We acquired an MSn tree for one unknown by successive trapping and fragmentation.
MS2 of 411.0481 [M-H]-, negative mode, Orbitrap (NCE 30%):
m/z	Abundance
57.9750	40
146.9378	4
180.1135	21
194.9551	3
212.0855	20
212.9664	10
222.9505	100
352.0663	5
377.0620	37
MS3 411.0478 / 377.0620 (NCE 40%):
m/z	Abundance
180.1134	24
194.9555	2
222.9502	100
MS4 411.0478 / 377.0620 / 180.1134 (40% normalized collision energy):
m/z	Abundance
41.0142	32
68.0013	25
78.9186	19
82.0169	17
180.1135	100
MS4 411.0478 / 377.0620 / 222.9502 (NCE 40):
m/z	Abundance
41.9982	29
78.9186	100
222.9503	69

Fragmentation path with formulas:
C16H20BrN4O2S-, minus H2S gives C16H18BrN4O2-
formula	C16H21BrN4O2S
smiles	O=C(CCN1CCCCC1)NNC(=S)NC(=O)c1ccc(Br)cc1
